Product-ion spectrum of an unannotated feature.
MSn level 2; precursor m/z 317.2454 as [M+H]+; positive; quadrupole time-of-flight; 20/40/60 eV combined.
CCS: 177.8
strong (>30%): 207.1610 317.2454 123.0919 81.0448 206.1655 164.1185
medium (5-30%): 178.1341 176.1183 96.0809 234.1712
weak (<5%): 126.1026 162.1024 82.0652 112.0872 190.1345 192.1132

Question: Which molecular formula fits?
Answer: C17H28N6
Question: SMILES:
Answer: CC(C)c1nc(C2CCCCN2Cc2nccn2C(C)C)n[nH]1
